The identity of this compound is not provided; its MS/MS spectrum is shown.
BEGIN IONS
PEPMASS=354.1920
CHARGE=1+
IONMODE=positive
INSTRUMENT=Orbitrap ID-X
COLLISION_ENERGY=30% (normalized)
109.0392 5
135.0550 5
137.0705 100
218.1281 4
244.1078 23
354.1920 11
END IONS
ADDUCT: [M+H]+
FORMULA: C19H23N5O2
SMILES: CCn1nc(C)cc1C(=O)N1CCC(n2c(=O)[nH]c3ccccc32)CC1
